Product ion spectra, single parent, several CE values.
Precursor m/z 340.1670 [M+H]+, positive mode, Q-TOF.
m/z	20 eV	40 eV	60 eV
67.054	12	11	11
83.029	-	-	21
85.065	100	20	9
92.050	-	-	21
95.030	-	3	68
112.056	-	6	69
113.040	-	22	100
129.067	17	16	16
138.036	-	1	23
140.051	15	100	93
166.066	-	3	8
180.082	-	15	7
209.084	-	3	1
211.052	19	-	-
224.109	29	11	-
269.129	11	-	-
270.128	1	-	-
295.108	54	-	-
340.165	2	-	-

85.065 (C5H9O+) rules the low-energy spectrum, and 113.040 (C6H6FO+) rules the high-energy one.
MS2 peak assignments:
295.108 C14H16FN2O4+, 224.109 C12H15FNO2+, 211.052 C9H8FN2O3+, 180.082 C10H11FNO+, 140.051 C7H7FNO+, 138.036 C7H5FNO+, 129.067 C5H9N2O2+, 113.040 C6H6FO+
Which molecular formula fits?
C16H22FN3O4
Structure, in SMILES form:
CCNC(=O)NC(=O)CNc1cc(F)ccc1OCC1CCCO1
